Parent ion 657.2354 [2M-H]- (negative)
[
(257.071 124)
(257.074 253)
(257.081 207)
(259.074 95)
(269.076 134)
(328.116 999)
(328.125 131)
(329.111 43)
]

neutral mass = 329.1209
formula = C14H20FN3O3S
precursor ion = C28H39F2N6O6S2-
rdbe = 6
groups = amide, tertiary amine, sulfonamide, benzene ring, piperidine, aryl fluoride
smiles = NC(=O)CCN1CCC(NS(=O)(=O)c2ccc(F)cc2)CC1
instrument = Bruker timsTOF Pro 2
collision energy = stepped 20/40/60 eV
ccs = 250.8
